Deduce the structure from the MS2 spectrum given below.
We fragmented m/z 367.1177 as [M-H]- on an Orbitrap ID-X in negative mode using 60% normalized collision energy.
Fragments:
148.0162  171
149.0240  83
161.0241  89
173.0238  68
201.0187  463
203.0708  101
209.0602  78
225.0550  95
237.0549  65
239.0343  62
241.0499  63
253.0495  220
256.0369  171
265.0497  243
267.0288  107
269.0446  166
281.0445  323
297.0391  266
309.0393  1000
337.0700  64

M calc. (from [M-H]-): 367.1177 + 1.0073 = 368.1250 Da
My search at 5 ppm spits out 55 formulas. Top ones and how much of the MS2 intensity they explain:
C14H23ClF2N4OS +0.2 ppm, 85%
C13H23F2N4O2PS +0.6 ppm, 97%
C19H22F2O3S -2.2 ppm, 98%
C21H20O6 -2.7 ppm, 100%
C11H24ClF3N4O2S -2.9 ppm, 85%
The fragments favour C21H20O6 (-2.7 ppm; RDBE 12).
Fragments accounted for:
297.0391 C16H9O6-, loss of C5H10
281.0445 C16H9O5-, loss of C5H10O
265.0497 C16H9O4-, loss of C5H10O2
253.0495 C15H9O4-, loss of C6H10O2
201.0187 C11H5O4-, loss of C10H14O2
Fragments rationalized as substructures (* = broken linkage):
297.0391 *c1c(O)cc2oc(=O)c(-c3ccc(O)cc3O)cc2c1OC
201.0187 *Cc1c(O)cc2oc(=O)c(*)cc2c1OC
Hit: Glycycoumarin, C21H20O6, COc1c(CC=C(C)C)c(O)cc2oc(=O)c(-c3ccc(O)cc3O)cc12
Biosynthetic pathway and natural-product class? Shikimates and Phenylpropanoids; Coumarins
Anyone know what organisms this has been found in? Glycyrrhiza uralensis, Glycyrrhiza glabra, Glycyrrhiza aspera and 1 more
